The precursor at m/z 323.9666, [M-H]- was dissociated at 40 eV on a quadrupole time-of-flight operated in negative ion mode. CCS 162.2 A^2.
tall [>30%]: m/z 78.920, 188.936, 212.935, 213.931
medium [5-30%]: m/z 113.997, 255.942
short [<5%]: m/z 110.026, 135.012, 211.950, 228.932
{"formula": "C13H9BrFNO3", "rdbe": "9", "groups": "amide; benzene ring; furan; aryl fluoride; aryl bromide", "smiles": "O=C(NC1COc2cc(F)c(Br)cc21)c1ccco1"}
